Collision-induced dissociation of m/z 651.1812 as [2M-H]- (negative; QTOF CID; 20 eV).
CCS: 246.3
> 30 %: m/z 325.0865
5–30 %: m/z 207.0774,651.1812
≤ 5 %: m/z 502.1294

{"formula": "C14H18N2O5S", "fragments": "325.0865 C14H17N2O5S-; 207.0774 C10H11N2O3-", "smiles": "CN(C(=O)NCc1cccc(C(=O)O)c1)C1CCS(=O)(=O)C1", "name": "3-({[(1,1-dioxo-1lambda6-thiolan-3-yl)(methyl)carbamoyl]amino}methyl)benzoic acid"}
